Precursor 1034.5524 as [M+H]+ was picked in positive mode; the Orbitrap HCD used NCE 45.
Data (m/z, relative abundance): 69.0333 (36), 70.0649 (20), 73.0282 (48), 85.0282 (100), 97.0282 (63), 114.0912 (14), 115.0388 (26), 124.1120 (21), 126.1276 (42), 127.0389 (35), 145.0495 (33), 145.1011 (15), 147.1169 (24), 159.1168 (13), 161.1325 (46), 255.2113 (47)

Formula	C50H83NO21
Groups	alcohol, secondary amine, glycoside, piperidine, steroid-type tetracycle
Smiles	C1(OC2CCC3(C)C(CCC4C3CCC3(C)C4CC4OC5(CCC(C)CN5)C(C)C43)C2)OC(CO)C(OC2OC(CO)C(O)C(OC3OCC(O)C(O)C3O)C2OC2OC(CO)C(O)C(O)C2O)C(O)C1O
Name	Tomatine
Main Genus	Solanum
